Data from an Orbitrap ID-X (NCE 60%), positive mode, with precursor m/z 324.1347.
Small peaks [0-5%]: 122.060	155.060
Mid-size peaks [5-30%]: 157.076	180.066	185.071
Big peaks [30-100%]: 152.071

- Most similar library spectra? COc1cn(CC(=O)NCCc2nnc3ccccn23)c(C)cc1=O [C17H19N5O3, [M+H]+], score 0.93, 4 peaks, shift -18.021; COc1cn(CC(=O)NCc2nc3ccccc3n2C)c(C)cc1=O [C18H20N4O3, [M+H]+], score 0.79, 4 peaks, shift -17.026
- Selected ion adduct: [M+H]+
- Which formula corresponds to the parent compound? C18H17N3O3
- What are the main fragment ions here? 185.071 C11H9N2O+, 180.066 C9H10NO3+, 157.076 C10H9N2+, 152.071 C8H10NO2+, 122.060 C7H8NO+
- Ring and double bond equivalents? 12
- Functional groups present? amide, benzene ring, pyridine
- Can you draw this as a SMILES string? Cc1cc(=O)c(OCC(=O)Nc2cccc3cccnc23)cn1C
